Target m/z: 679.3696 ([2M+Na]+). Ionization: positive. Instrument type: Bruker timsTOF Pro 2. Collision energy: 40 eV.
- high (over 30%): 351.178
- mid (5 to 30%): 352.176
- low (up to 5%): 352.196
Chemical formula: C18H24N4O2. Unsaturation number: 9. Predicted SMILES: n1c(CC)c(CNC(=O)C2(N)CCc3c(OC)cccc32)cn1C. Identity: 1-amino-N-[(3-ethyl-1-methyl-1H-pyrazol-4-yl)methyl]-4-methoxy-2,3-dihydro-1H-indene-1-carboxamide.
